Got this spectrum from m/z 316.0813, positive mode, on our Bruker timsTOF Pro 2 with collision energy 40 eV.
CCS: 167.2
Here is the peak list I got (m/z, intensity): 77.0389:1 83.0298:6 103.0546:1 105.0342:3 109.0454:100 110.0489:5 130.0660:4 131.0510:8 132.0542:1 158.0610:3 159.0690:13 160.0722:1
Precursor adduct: [M+H]+
Suggest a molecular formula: C17H14FNO2S
Can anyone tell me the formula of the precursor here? C17H15FNO2S+
Report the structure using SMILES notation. c1ccccc1-c1cc(CS(=O)Cc2cccc(F)c2)no1
Compound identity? 3-{[(3-fluorophenyl)methanesulfinyl]methyl}-5-phenyl-1,2-oxazole
